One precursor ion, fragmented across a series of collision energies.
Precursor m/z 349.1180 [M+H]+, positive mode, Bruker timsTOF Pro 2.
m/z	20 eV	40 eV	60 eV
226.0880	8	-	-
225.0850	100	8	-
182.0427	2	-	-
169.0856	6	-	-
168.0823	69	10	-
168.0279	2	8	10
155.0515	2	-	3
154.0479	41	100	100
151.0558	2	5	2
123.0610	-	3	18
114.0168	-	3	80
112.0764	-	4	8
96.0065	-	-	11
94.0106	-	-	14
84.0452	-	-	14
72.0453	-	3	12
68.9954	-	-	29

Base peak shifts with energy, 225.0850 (C8H12F3N2O2+) first, then 154.0479 (C5H7F3NO+) at the top of the ramp.
Fragments: 225.0850 C8H12F3N2O2+; 168.0823 C9H11FNO+; 154.0479 C5H7F3NO+; 123.0610 C8H8F+; 114.0168 C2H3F3NO+; 96.0065 C2HF3N+; 94.0106 C2H2F2NO+; 84.0452 C4H6NO+
Formula: C15H16F4N2O3
Smiles: CC(C)(NC(=O)C(F)(F)F)C(=O)N1CCOc2cccc(F)c2C1
